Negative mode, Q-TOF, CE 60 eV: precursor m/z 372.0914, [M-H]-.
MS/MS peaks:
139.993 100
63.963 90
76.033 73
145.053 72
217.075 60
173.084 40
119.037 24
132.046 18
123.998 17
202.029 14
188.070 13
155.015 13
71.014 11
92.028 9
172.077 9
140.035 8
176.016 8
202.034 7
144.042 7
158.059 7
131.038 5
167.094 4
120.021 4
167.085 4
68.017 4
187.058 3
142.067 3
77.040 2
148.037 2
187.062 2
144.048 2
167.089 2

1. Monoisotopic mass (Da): 373.0984
2. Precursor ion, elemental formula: C19H18NO5S-
3. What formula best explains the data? C19H19NO5S
4. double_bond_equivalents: 11
5. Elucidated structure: O=C(O)C1CC(NC(=O)c2cccc(S(=O)(=O)Cc3ccccc3)c2)C1
6. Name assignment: (1s,3s)-3-(3-phenylmethanesulfonylbenzamido)cyclobutane-1-carboxylic acid
